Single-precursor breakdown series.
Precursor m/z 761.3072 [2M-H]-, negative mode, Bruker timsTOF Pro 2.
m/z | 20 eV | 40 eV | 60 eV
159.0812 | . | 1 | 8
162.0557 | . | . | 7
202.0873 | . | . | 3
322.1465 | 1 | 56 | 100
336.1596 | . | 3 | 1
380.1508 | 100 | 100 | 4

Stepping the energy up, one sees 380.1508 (C22H22NO5-) lose its lead to 322.1465 (C20H20NO3-).
FORMULA: C22H23NO5
SMILES: Cc1ccc(C)c2c(C)c(C(=O)NCCc3ccc(OCC(=O)O)cc3)oc12
